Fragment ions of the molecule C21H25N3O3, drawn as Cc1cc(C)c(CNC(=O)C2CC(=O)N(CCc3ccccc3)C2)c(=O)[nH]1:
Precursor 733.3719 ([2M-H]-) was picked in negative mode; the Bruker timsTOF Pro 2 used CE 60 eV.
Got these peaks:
98.0247	13
122.0616	7
127.0511	100
134.0606	3
231.1120	4
Collision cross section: 261.1
